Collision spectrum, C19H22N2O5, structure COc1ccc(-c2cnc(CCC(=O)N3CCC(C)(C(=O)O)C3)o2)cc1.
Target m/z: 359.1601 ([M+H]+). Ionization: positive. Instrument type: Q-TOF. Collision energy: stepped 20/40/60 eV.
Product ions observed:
over 30% at m/z 133.0656 188.0716 [C11H10NO2+] 230.0822 [C13H12NO3+] 359.1607 [C19H23N2O5+].
5 to 30% at m/z 135.0454 [C8H7O2+].
up to 5% at m/z 118.0421 147.0814 202.0869 [C12H12NO2+].
